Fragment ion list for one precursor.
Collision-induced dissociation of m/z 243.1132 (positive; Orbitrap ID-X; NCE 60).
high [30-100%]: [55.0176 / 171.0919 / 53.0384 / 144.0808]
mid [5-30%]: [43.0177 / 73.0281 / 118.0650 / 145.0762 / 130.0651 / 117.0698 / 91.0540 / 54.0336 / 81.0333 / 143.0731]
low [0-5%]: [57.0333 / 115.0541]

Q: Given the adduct [M+H]+, what is the neutral mass? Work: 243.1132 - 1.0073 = 242.1059 Da.
Exam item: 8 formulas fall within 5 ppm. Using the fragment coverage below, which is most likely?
C7H14N8S -1.2 ppm, 17%
C14H14N2O2 +1.6 ppm, 100%
C11H15FN2O3 -3.1 ppm, 67%
Of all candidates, C14H14N2O2 explains the product ions best (+1.6 ppm, RDBE 9).
Assign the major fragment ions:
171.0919 C11H11N2+, loss of C3H4O2
73.0281 C3H5O2+, loss of C11H10N2
55.0176 C3H3O+, loss of C11H12N2O
53.0384 C4H5+, loss of C10H10N2O2
43.0177 C2H3O+, loss of C12H12N2O
Pieces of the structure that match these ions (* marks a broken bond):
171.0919 *CC(*)n1cc(-c2ccccc2)cn1
73.0281 *CC(*)C(=O)O
53.0384 *C1CCC1*
So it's O=C(O)C1CCC1n1cc(-c2ccccc2)cn1, which fits C14H14N2O2.
